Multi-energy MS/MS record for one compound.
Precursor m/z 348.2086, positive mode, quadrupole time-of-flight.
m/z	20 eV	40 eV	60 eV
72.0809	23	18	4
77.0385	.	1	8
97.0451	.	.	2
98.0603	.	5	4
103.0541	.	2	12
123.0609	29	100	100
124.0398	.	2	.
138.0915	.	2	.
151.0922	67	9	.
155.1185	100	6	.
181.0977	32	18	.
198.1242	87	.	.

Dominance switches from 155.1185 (C8H15N2O+) to 123.0609 (C8H8F+) across the collision energy range.
What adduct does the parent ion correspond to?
[M+H]+
Product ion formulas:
198.1242 C9H16N3O2+; 181.0977 C9H13N2O2+; 155.1185 C8H15N2O+; 151.0922 C10H12F+; 123.0609 C8H8F+; 103.0541 C8H7+; 72.0809 C4H10N+
Identify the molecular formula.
C19H26FN3O2
Molecular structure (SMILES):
CCC(NC(=O)NCC1CC(=O)N(C2CC2)C1)c1ccc(C)c(F)c1
